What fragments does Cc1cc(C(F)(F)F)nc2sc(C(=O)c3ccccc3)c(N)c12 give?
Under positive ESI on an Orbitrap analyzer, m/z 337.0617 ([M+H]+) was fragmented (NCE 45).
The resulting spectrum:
large	337.0617 [C16H12F3N2OS+], 259.0148 [C10H6F3N2OS+], 105.0332 [C7H5O+]
medium	317.0557 [C16H11F2N2OS+], 239.0086 [C10H5F2N2OS+], 231.0200 [C9H6F3N2S+], 95.0488
small	206.0246, 204.0093, 83.9898
